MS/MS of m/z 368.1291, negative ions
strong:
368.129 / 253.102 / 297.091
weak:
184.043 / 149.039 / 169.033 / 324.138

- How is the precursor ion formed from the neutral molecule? [M-H]-
- So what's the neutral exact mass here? 369.1358
- Anyone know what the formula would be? C16H23N3O5S
- Note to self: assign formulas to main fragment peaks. 297.091 C13H17N2O4S-; 253.102 C12H17N2O2S-; 184.043 C8H10NO2S-; 149.039 C4H9N2O2S-
- Connectivity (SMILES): O=S(=O)(c1cc(C(=O)O)cc(C)c1C)N1CCN(C(=O)NCC)CC1
- Name: 3-{[4-(ethylcarbamoyl)piperazin-1-yl]sulfonyl}-4,5-dimethylbenzoic acid
- Instrument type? Bruker timsTOF Pro 2
- Collision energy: 20 eV
- Collision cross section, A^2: 194.0
